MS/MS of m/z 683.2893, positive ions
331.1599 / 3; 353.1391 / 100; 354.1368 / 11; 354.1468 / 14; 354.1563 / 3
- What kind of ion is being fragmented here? [2M+Na]+
- Candidate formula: C17H19FN4O2
- Instrument: Bruker timsTOF Pro 2
- CE: 20 eV
- Collision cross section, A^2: 253.1
